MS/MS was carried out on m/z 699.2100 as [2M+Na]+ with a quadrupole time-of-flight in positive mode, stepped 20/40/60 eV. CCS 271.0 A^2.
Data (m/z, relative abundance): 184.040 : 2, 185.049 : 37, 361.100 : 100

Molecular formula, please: C16H19FN2O3S. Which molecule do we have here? 2-{[2-(3-fluorophenyl)-1,3-oxazol-4-yl]methanesulfinyl}-N-(2-methylpropyl)acetamide. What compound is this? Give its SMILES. CC(C)CNC(=O)CS(=O)Cc1coc(-c2cccc(F)c2)n1.
